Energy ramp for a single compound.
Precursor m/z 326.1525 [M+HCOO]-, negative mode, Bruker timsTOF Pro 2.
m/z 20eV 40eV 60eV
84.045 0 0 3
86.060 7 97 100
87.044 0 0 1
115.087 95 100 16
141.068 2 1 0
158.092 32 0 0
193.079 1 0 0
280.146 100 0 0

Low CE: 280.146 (C14H19FN3O2-) most intense. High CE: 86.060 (C4H8NO-) most intense.
{"fragments": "280.146 C14H19FN3O2-; 158.092 C6H12N3O2-; 115.087 C5H11N2O-; 86.060 C4H8NO-", "formula": "C14H20FN3O2", "smiles": "CC(C)(CNC(=O)NCCc1ccc(F)cc1)C(N)=O", "name": "3-({[2-(4-fluorophenyl)ethyl]carbamoyl}amino)-2,2-dimethylpropanamide"}
